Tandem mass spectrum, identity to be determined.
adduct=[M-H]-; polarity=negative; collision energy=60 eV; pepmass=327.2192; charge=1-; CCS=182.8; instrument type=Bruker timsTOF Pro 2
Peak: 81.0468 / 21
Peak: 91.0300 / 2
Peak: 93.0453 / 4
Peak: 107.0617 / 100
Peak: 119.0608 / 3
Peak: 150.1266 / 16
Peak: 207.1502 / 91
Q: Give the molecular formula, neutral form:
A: C19H28N4O
Q: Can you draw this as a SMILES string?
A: O=C(CN1CCCC1c1ccn[nH]1)NC1C2CC3CC(C2)CC1C3
